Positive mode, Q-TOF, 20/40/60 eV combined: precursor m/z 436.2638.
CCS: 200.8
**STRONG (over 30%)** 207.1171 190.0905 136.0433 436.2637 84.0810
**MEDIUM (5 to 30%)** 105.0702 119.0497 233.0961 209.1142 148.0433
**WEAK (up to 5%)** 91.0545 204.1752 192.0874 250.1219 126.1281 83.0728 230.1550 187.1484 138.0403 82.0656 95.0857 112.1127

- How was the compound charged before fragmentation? [M+H]+
- Monoisotopic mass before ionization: 435.2556
- What's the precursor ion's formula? C23H38N3O3S+
- Annotate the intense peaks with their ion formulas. 190.0905 C8H16NO2S+, 136.0433 C4H10NO2S+, 119.0497 C8H7O+, 105.0702 C8H9+, 84.0810 C5H10N+
- Which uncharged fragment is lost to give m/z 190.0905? C15H22N2O
- Are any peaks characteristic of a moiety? 84.0810 = tetrahydropyridinium (piperidine type)
- Which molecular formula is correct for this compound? C23H37N3O3S
- Best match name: 1-{[1-(2-methylphenyl)cyclohexyl]methyl}-3-[1-(propane-1-sulfonyl)piperidin-4-yl]urea
- Which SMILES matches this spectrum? CCCS(=O)(=O)N1CCC(NC(=O)NCC2(c3ccccc3C)CCCCC2)CC1
